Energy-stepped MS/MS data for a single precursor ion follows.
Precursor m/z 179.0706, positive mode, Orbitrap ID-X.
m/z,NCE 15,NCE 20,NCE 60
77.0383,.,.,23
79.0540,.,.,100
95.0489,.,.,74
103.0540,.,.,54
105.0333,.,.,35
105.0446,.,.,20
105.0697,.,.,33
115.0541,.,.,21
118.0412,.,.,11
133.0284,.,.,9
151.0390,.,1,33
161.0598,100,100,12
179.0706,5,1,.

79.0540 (C6H7+) becomes the base peak at high energy, while 161.0598 (C10H9O2+) holds that role at low energy.
{"adduct": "[M+H]+", "fragments": "161.0598 C10H9O2+, 151.0390 C8H7O3+, 118.0412 C8H6O+, 115.0541 C9H7+, 105.0697 C8H9+, 105.0333 C7H5O+, 103.0540 C8H7+, 95.0489 C6H7O+", "formula": "C10H10O3", "smiles": "CC1COc2c(C(=O)O)cccc21"}
